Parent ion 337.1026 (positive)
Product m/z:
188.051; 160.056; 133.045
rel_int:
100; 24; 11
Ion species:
[M+H]+
Formula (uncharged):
C16H17FN2O3S
Exercise: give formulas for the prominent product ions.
188.051 C11H7FNO+; 160.056 C10H7FN+
What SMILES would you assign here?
CCS(=O)(=O)C1CN(C(=O)c2c[nH]cc2-c2ccc(F)cc2)C1
Give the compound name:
3-[3-(ethanesulfonyl)azetidine-1-carbonyl]-4-(4-fluorophenyl)-1H-pyrrole
Which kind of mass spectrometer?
Bruker timsTOF Pro 2
Energy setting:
40 eV
Collision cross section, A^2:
177.2
